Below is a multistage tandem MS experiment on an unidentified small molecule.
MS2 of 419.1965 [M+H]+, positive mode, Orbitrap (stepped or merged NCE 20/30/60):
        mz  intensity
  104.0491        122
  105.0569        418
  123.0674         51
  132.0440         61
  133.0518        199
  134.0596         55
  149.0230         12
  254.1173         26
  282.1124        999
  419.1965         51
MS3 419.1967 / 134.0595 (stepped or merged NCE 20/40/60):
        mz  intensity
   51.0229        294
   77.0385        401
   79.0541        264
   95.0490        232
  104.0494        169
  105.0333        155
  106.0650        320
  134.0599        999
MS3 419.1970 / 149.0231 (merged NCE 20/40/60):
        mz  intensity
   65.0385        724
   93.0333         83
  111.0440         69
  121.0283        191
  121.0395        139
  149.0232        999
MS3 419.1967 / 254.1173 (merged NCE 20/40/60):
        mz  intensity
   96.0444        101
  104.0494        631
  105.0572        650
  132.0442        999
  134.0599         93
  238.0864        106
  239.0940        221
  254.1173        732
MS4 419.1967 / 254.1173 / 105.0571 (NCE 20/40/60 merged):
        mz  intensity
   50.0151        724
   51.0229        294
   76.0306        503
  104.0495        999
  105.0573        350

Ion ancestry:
C25H27N2O4+, minus C17H19NO3 gives C8H8NO+
C25H27N2O4+, minus C9H11NO2 gives C16H16NO2+, minus C9H9O2 gives C7H7N+
1. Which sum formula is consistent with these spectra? C25H26N2O4
2. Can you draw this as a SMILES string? CCOc1ccccc1NC(=O)c1cccc(NC(=O)COc2c(C)cccc2C)c1
